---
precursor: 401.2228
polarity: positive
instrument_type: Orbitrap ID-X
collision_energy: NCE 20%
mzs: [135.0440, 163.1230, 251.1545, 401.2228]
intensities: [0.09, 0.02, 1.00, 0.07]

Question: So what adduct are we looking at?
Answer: [M+H]+
Question: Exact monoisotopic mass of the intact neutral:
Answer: 400.2151
Question: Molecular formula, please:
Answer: C26H28N2O2
Question: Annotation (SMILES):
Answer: COc1ccc(C(=O)CC(c2ccccc2)N2CCN(c3ccccc3)CC2)cc1
